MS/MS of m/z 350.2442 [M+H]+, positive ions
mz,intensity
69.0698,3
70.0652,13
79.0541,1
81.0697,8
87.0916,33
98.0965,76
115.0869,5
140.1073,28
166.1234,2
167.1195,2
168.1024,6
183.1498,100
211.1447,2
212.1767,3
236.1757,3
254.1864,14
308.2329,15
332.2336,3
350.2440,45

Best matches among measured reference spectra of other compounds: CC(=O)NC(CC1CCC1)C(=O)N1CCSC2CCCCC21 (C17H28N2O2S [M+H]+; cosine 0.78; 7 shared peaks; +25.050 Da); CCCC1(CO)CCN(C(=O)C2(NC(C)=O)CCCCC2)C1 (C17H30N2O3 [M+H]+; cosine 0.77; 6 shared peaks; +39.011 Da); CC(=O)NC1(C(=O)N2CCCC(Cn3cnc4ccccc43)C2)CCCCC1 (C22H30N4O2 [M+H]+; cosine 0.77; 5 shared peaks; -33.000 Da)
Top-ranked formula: C19H31N3O3
Substructures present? amide, pyrrolidine
Which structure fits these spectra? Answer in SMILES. CC(=O)NC(CC1CCC1)C(=O)NC1CCN(C(=O)CC2CCC2)C1
MS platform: Bruker timsTOF Pro 2
CE: 20/40/60 eV combined
Collision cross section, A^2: 186.7
